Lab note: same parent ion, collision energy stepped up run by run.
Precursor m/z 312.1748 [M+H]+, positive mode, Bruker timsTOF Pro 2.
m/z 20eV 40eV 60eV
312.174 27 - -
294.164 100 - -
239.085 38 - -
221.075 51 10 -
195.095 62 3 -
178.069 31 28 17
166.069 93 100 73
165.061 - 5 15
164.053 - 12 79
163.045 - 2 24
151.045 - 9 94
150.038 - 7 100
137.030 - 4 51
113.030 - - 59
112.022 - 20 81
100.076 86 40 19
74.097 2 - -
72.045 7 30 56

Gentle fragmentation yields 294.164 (C15H24N3OS+) as the main ion, while stronger fragmentation makes 150.038 (C8H8NS+) the main ion.
{"fragments": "294.164 C15H24N3OS+; 239.085 C11H15N2O2S+; 221.075 C11H13N2OS+; 195.095 C10H15N2S+; 178.069 C10H12NS+; 166.069 C9H12NS+; 165.061 C9H11NS+; 164.053 C9H10NS+", "formula": "C15H25N3O2S", "smiles": "CCN(CC)C(=O)N1CCC(O)(Cc2nc(C)cs2)CC1"}
